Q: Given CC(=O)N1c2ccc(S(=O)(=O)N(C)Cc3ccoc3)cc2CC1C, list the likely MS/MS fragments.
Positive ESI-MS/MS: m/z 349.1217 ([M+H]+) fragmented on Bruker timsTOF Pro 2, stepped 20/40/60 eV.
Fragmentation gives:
Product m/z,Int.
81.0335,100
212.1071,29
228.1018,23
256.1323,17
276.0687,14
239.0863,13
307.1110,12
238.0533,11
CCS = 182.3
